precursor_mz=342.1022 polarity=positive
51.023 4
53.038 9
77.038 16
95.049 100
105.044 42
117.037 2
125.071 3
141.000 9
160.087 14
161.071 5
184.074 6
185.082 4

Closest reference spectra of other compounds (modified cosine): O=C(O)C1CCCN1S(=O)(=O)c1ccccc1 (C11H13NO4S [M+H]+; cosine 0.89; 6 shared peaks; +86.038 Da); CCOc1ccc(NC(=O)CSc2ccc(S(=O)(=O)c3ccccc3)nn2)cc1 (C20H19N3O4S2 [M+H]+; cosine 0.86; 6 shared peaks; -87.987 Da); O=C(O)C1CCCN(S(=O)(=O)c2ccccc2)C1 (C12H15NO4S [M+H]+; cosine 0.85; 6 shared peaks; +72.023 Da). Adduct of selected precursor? [M+H]+. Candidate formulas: C8H17ClFN9OS (0.0 ppm), C16H15N5O2S (+0.8 ppm), C13H16FN5O3S (-2.5 ppm), C13H22ClFNO4P (-2.9 ppm), C9H18F3NO9 (+4.6 ppm); 39 CHNOPSFCl formulas within 5 ppm. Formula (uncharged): C16H15N5O2S. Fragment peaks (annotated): 185.082 C10H9N4+, 184.074 C10H8N4+, 160.087 C9H10N3+, 141.000 C6H5O2S+, 77.038 C6H5+. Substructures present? sulfonamide; guanidine; benzene ring; pyrimidine. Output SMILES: Cc1nc(NC(N)=NS(=O)(=O)c2ccccc2)nc2ccccc12. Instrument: Orbitrap ID-X. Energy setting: NCE 60%.
